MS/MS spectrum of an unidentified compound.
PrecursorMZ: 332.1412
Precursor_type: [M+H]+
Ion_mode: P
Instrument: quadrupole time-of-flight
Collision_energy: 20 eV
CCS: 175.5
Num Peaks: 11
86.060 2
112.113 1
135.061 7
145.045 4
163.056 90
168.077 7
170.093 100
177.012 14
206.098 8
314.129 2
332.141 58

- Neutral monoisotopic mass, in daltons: 331.1332
- Any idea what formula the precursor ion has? C17H19FN3O3+
- Fragment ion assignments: 206.098 C12H13FNO+; 168.077 C7H10N3O2+; 163.056 C10H8FO+; 145.045 C10H6F+; 135.061 C9H8F+
- m/z 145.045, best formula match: C10H6F+
- Candidate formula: C17H18FN3O3
- Unsaturation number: 10
- 2D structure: Cc1nnc(C2CN(C(=O)C3CC3c3ccc(F)cc3)CCO2)o1
